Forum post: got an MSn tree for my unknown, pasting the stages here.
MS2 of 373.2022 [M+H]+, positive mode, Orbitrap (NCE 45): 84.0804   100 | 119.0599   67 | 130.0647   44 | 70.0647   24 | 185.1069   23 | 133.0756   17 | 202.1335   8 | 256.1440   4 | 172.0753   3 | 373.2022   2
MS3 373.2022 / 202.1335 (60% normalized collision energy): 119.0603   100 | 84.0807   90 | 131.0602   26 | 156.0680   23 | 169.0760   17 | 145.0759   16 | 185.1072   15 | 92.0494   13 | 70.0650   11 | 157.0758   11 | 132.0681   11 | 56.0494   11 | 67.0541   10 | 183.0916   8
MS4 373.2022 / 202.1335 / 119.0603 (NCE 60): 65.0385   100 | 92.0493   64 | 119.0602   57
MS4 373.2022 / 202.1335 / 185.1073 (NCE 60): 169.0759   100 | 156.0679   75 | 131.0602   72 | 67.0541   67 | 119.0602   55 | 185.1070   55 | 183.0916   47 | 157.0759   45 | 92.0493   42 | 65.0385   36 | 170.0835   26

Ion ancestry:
C23H25N4O+, minus C11H9NO gives C12H16N3+, minus C5H9N gives C7H7N2+
C23H25N4O+, minus C11H9NO gives C12H16N3+, minus H3N gives C12H13N2+
FORMULA	C23H24N4O
SMILES	O=C(CCn1ccc2ccccc21)N1CCCCC1c1nc2ccccc2[nH]1
